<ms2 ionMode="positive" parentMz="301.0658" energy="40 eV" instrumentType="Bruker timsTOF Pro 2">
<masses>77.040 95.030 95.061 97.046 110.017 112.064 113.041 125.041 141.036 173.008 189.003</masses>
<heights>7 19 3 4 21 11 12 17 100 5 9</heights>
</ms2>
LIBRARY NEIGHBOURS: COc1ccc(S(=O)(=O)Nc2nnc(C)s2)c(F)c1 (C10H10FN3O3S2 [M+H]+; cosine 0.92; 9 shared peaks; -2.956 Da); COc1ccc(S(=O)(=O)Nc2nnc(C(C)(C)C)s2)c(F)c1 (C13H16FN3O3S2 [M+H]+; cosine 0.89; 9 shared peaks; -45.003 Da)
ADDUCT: [M+H]+
FORMULA: C12H13FN2O4S
SMILES: O=S(=O)(Nc1onc(C)c1C)c1ccc(OC)cc1F
NAME: N-(3,4-dimethyl-1,2-oxazol-5-yl)-2-fluoro-4-methoxybenzene-1-sulfonamide
